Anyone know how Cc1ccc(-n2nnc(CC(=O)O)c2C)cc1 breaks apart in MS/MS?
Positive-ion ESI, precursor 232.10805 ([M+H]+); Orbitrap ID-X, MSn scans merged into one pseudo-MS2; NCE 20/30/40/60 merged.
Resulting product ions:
    63.02289 / 113
    65.03853 / 113
    89.03854 / 189 C7H5+
    90.04637 / 62 C7H6+
    91.05417 / 143 C7H7+
    115.05419 / 601
    116.06201 / 152
    117.05726 / 148
    128.04944 / 43
    142.06515 / 147
    143.07294 / 671
    154.06502 / 123
    156.08075 / 199
    157.08857 / 241
    158.09639 / 999
    232.10806 / 150 C12H14N3O2+
